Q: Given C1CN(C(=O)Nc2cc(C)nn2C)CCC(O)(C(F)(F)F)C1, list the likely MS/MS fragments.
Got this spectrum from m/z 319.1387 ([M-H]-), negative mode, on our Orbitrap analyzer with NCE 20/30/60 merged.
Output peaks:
# Peak m/z	INTENSITY	Annotation
41.998	0.14	CNO-
57.034	0.24	C3H5O-
68.995	0.75	CF3-
95.048	0.14	C4H5N3-
110.072	0.62	C5H8N3-
112.076	1.00	C6H10NO-
138.055	0.16	C7H8NO2-
182.079	0.50
249.135	0.49	C12H17N4O2-
319.138	0.81	C13H18F3N4O2-
